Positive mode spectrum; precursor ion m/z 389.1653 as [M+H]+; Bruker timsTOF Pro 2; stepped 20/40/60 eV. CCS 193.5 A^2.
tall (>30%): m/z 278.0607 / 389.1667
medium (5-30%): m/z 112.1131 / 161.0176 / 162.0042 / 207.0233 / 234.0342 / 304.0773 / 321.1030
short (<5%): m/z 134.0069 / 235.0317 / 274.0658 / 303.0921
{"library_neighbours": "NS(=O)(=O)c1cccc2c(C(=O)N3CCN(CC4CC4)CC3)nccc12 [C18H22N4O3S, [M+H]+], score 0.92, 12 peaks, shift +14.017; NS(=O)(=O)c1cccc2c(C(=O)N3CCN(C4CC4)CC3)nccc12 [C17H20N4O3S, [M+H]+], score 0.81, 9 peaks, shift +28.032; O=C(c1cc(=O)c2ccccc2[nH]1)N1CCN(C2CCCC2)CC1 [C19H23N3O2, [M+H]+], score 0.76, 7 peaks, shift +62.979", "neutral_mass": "388.1569", "formula": "C19H24N4O3S", "fragments": "321.1030 C14H17N4O3S+, 278.0607 C12H12N3O3S+, 274.0658 C13H12N3O2S+, 161.0176 C8H5N2S+, 112.1131 C7H14N+", "smiles": "NS(=O)(=O)c1cccc2c(C(=O)N3CCN(C4CCCC4)CC3)nccc12"}
